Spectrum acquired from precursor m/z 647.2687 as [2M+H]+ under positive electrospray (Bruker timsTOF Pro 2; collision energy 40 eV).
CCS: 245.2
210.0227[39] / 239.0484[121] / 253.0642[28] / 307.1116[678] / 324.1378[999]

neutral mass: 323.1304
formula: C15H21N3O3S
smiles: CC1CC(N)CCN1S(=O)(=O)c1ccc2c(c1)C(=O)NCC2
